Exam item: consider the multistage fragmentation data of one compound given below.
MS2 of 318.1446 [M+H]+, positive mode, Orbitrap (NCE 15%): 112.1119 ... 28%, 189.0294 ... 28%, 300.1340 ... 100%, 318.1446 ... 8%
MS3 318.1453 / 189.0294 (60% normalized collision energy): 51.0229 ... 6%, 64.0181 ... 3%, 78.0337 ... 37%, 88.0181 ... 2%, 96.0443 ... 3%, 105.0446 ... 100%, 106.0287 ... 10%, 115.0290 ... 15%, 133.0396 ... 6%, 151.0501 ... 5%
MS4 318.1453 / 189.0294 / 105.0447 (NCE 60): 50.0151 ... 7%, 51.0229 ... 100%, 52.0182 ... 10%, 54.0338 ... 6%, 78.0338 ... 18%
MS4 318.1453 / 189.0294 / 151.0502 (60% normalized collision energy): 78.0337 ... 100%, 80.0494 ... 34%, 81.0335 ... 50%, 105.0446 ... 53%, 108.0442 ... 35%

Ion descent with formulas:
C16H20N3O4+, minus C7H15NO gives C9H5N2O3+
1. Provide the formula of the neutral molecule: C16H19N3O4
2. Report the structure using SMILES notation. N1(C(=O)c2ccc3[nH]c(=O)c(=O)[nH]c3c2)CCCC1C(C)(C)O
